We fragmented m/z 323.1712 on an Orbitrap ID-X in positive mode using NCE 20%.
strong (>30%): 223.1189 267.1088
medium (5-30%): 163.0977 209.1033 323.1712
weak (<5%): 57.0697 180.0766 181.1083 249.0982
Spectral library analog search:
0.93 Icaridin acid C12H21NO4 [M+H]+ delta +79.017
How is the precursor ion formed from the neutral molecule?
[M+H]+
Which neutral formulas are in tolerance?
C15H22N4O4 (-0.6 ppm), C15H30O3S2 (+0.9 ppm), C15H28ClFN2S (-2.0 ppm), C10H23ClN8O2 (+2.1 ppm), C17H29Cl2F (+2.8 ppm); 14 CHNOPSFCl formulas within 5 ppm
Elemental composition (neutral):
C15H22N4O4
Fragment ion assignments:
267.1088 C11H15N4O4+; 223.1189 C10H15N4O2+; 163.0977 C8H11N4+
Fingerprint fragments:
57.0697 = butyl cation
Enter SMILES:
COC(=O)c1cncc(N2CCN(C(=O)OC(C)(C)C)CC2)n1
